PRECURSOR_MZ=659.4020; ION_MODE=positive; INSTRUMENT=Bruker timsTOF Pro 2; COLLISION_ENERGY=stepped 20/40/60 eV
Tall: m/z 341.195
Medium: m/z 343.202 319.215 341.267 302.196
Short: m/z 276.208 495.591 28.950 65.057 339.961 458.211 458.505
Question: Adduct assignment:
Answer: [2M+Na]+
Question: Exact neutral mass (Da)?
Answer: 318.2056
Question: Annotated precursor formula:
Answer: C34H52N8NaO4+
Question: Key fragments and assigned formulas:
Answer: 341.195 C17H26N4NaO2+, 276.208 C16H26N3O+
Question: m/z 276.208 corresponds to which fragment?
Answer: C16H26N3O+
Question: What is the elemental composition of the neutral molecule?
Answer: C17H26N4O2
Question: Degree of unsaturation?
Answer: 7
Question: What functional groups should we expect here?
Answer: amide; secondary amine; urea; benzene ring; piperazine
Question: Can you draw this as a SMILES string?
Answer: Cc1cccc(C(CC(=O)N2CC(C)NC(C)C2)NC(N)=O)c1
